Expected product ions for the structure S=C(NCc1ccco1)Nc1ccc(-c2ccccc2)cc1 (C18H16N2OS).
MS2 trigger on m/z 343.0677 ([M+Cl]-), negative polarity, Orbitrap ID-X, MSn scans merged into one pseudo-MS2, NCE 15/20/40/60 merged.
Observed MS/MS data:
307.0901:100[C18H15N2OS-] 168.0817:82[C12H10N-] 57.9756:10[CNS-]
